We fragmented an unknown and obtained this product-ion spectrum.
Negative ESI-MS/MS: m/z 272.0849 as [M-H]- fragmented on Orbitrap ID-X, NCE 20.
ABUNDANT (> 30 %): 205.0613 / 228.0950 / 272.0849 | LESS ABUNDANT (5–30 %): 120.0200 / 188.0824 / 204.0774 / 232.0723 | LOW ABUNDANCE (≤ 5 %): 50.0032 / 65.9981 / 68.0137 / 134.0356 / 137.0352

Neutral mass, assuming [M-H]-: 272.0849 + 1.0073 = 273.0922 Da.
Even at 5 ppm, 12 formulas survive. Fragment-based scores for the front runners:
C9H15F4N3S -0.4 ppm, 42%
C11H13F2N3O3 -1.2 ppm, 92%
C14H12FN3O2 +3.0 ppm, 40%
C7H20N3O4PS +3.5 ppm, 32%
Under C11H13F2N3O3, m/z 228.0950 reads as C10H12F2N3O-; under C9H15F4N3S it has no valid formula.
Fragment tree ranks C11H13F2N3O3 first (-1.2 ppm, RDBE 6).
Top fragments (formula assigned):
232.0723 C11H10N3O3-, loss of F2H2
228.0950 C10H12F2N3O-, loss of carbon dioxide (CO2)
205.0613 C10H9N2O3-, loss of CH3F2N
204.0774 C10H10N3O2-, loss of CH2F2O
188.0824 C10H10N3O-, loss of CH2F2O2
134.0356 C6H4N3O-, loss of C5H8F2O2
120.0200 C5H2N3O-, loss of C6H10F2O2
Bond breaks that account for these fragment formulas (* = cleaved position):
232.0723 *C(*)n1cc(C(=O)N2CCCC(C(=O)O)C2)cn1
228.0950 *C1CCCN(C(=O)c2cnn(C(F)F)c2)C1
204.0774 *C(=O)C1CCCN(C(=O)c2cnn(*)c2)C1
Result: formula C11H13F2N3O3, SMILES O=C(O)C1CCCN(C(=O)c2cnn(C(F)F)c2)C1
